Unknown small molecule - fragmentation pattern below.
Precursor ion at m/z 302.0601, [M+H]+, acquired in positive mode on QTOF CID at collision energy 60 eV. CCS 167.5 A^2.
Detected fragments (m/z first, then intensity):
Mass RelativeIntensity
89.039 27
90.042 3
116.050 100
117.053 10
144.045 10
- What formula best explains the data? C14H11N3O3S
- Structural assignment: O=C(O)c1csc(CNC(=O)c2cccc3cc[nH]c23)n1
